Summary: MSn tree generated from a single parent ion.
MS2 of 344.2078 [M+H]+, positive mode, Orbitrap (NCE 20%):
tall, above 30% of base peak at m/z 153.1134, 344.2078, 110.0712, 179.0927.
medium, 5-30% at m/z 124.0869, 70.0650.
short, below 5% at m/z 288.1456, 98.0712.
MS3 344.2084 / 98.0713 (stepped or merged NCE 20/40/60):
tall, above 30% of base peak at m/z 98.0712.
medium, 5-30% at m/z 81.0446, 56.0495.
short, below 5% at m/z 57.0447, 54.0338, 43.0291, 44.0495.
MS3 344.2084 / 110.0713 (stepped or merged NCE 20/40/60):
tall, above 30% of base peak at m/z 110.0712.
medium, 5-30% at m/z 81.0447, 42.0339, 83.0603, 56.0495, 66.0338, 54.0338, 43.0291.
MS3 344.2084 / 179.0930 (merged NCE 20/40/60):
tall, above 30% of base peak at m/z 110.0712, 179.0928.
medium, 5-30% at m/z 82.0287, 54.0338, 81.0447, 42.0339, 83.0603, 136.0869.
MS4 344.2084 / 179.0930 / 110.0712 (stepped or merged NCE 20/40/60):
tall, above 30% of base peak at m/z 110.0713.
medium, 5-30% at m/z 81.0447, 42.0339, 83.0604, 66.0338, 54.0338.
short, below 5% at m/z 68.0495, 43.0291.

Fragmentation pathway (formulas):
C18H26N5O2+, minus C14H18N2O2 gives C4H8N3+
C18H26N5O2+, minus C13H18N2O2 gives C5H8N3+
C18H26N5O2+, minus C10H15NO gives C8H11N4O+, minus C3H3NO gives C5H8N3+
Question: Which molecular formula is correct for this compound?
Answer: C18H25N5O2
Question: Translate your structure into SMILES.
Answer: CCC(C)Oc1ccc(NC(=O)N2CCCn3nc(N)cc3C2)cc1
